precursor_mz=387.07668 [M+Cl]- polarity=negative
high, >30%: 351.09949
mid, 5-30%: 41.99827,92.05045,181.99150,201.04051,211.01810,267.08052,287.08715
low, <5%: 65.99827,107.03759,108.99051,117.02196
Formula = C14H19F3N2O3S
Fragments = 351.09949 C14H18F3N2O3S-; 287.08715 C12H16FN2O3S-; 181.99150 C7H4NO3S-; 92.05045 C6H6N-; 41.99827 CNO-
Smiles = CCCCN(C)S(=O)(=O)c1ccc(NC(=O)CC(F)(F)F)cc1
Instrument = Orbitrap ID-X, MSn scans merged into one pseudo-MS2
Collision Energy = merged NCE 15/20/40/60
